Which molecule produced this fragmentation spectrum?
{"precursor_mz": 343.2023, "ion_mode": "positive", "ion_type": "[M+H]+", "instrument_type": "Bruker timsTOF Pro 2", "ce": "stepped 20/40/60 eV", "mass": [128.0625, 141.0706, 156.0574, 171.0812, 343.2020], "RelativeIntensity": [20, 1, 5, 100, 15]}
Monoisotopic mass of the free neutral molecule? 342.1943. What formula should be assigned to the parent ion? C20H27N2O3+. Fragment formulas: 171.0812 C12H11O+; 156.0574 C11H8O+; 128.0625 C10H8+. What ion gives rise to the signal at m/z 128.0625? C10H8+. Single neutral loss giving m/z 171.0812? C8H16N2O2. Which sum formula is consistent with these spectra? C20H26N2O3. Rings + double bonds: 9. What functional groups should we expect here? methoxy; urea; benzene ring. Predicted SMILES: N(C(=O)N(C)Cc1ccc2cc(OC)ccc2c1)C(C)C1CCCO1.
